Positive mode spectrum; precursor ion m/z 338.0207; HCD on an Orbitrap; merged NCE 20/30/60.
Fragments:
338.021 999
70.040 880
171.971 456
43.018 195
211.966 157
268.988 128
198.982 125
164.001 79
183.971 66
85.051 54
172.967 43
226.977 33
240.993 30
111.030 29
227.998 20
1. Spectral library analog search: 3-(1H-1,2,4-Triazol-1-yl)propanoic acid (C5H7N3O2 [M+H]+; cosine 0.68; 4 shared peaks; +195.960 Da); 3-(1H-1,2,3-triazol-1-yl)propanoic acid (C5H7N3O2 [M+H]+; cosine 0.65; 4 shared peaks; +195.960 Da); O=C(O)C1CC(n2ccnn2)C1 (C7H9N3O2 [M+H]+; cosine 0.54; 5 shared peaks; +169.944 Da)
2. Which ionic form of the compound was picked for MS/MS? [M+H]+
3. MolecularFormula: C13H9Cl2N5O2
4. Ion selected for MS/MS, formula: C13H10Cl2N5O2+
5. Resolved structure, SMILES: Cc1onc(-c2c(Cl)cccc2Cl)c1C(=O)Nn1cnnc1
